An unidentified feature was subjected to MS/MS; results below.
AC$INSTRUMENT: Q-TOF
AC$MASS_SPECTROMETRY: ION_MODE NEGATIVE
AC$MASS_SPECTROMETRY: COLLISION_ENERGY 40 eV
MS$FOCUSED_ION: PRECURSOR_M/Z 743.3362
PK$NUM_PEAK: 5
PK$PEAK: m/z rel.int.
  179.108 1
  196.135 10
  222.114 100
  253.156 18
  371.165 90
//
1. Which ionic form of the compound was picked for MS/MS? [2M-H]-
2. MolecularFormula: C17H28N2O5S
3. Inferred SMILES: CN(C(=O)NC(C(=O)O)C(C1CCC1)C1CCC1)C1CCS(=O)(=O)C1
